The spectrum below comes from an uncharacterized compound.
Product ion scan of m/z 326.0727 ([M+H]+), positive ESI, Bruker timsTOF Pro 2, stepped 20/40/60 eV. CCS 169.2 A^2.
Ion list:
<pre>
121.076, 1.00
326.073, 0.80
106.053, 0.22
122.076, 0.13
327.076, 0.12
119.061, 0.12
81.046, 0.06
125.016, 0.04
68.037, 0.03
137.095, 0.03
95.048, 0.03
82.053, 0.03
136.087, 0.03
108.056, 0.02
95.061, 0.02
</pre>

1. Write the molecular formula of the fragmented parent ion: C14H17ClN3O2S+
2. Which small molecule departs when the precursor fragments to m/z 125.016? C7H11N3O2S
3. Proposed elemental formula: C14H16ClN3O2S
4. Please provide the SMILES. c1ccc(C)c(S(=O)(=O)NC2CC(C)n3ccnc32)c1Cl
5. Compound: 2-chloro-6-methyl-N-{5-methyl-5H,6H,7H-pyrrolo[1,2-a]imidazol-7-yl}benzene-1-sulfonamide
